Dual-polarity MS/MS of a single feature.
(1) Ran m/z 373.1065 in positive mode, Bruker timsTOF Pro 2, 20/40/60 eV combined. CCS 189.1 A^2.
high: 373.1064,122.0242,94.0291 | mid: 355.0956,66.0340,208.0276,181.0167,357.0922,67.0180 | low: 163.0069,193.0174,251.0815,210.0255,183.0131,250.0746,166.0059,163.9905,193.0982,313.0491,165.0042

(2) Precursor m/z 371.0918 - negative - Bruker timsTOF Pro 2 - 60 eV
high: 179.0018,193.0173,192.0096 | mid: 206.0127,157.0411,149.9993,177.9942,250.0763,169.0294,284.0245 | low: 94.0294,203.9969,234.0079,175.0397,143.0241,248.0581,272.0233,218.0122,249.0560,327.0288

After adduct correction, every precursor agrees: 372.0992 from 373.1065 as [M+H]+; 372.0991 from 371.0918 as [M-H]-.
- What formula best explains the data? C18H17ClN4O3
- Give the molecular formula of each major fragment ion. from the [M-H]- precursor, 206.0127 C9H5ClN3O-, 193.0173 C9H6ClN2O-, 179.0018 C8H4ClN2O-, 157.0411 C9H5N2O-, 149.9993 C7H3ClN2-
- Canonical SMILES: CCCN(Cc1nc2cc(Cl)ccc2c(=O)[nH]1)C(=O)c1cc[nH]c(=O)c1
